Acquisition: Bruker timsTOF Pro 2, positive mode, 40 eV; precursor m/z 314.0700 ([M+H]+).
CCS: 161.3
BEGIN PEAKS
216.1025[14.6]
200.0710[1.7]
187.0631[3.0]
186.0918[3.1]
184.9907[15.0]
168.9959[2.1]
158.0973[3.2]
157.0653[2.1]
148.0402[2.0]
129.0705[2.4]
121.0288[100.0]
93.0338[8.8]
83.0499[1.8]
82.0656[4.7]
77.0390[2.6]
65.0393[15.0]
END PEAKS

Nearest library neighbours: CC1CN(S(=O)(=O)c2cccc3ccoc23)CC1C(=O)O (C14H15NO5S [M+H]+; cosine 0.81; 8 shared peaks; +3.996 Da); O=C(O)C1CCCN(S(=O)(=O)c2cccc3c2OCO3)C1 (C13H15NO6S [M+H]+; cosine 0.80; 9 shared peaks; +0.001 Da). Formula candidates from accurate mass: C13H15NO6S (+2.3 ppm), C15H12N3O3P (+3.5 ppm), C7H13F5N3O3P (+4.0 ppm), C10H17Cl2N3O4 (+9.9 ppm); 63 CHNOPSFCl formulas within 10 ppm. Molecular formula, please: C13H15NO6S. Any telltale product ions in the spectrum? 77.0390 = phenyl. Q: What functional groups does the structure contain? carboxylic acid; sulfonamide; benzene ring; pyrrolidine. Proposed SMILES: CC1CN(S(=O)(=O)c2cccc3c2OCO3)CC1C(=O)O. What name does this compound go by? rac-(3R,4R)-1-(1,3-dioxaindane-4-sulfonyl)-4-methylpyrrolidine-3-carboxylic acid.
